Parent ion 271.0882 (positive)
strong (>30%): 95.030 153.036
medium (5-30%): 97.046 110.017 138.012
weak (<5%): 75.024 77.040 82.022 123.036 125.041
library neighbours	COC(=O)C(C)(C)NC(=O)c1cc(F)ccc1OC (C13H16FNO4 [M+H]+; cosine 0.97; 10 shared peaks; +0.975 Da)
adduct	[M+H]+
neutral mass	270.0805
formula	C15H11FN2O2
smiles	COc1ccc(F)cc1C(=O)Nc1ccc(C#N)cc1
instrument	Bruker timsTOF Pro 2
collision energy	40 eV
ccs	164.2
